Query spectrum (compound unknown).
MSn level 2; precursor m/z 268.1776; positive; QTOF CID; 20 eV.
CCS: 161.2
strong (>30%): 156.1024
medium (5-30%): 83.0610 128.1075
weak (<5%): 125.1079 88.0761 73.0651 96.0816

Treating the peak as [M+H]+ leaves a neutral of 268.1776 - 1.0073 = 267.1703 Da.
The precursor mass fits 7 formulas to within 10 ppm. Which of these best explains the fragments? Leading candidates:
C9H22FN5O3 -1.3 ppm, 19%
C12H21N5O2 +3.0 ppm, 100%
C10H26N3O3P -3.2 ppm, 19%
C7H22ClN9 +6.2 ppm, 19%
C9H25N5O2S -9.6 ppm, 19%
Checked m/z 156.1024 again - fits C8H14NO2+ under C12H21N5O2, nothing fits under C7H22ClN9.
The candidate C12H21N5O2 wins on explained fragment intensity; error +3.0 ppm, RDBE 5.
Identify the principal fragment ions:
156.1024 C8H14NO2+, loss of C4H8N4
128.1075 C7H14NO+, loss of C5H8N4O
Product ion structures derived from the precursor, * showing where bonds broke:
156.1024 *CN(C1CC1)C(C)C(=O)OC
128.1075 *CN(C1CC1)C(C)C(*)=O
Formula C12H21N5O2 - structure COC(=O)C(C)N(Cc1nnnn1C(C)C)C1CC1.
The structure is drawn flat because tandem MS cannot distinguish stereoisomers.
